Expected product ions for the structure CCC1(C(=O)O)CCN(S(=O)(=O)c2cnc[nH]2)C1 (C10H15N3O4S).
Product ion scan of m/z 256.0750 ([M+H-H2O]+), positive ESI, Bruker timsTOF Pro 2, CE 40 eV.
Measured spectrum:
Ion at 67.0279, int. 0.11; Ion at 82.0647, int. 1.00; Ion at 96.0816, int. 0.15; Ion at 97.0868, int. 0.12; Ion at 98.0962, int. 0.35; Ion at 114.9949, int. 0.03; Ion at 130.9914, int. 0.25; Ion at 146.0698, int. 0.03; Ion at 157.0795, int. 0.04
Ion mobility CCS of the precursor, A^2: 151.2
